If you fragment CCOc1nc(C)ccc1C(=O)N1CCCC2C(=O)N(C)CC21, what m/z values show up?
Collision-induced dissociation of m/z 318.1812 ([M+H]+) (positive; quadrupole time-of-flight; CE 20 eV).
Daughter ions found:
136.0398/586
155.1183/72
164.0710/999
290.1502/137
318.1816/210
CCS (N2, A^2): 178.2
